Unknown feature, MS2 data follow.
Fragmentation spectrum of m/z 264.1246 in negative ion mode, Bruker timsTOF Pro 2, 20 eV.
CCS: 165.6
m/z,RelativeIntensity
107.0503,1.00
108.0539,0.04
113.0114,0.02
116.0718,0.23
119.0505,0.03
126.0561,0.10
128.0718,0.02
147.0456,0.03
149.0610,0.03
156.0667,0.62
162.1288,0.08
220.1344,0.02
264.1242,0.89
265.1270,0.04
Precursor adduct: [M-H]-. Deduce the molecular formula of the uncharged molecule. C14H19NO4. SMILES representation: Cc1ccccc1OCC(=O)NC(C(=O)O)C(C)C.
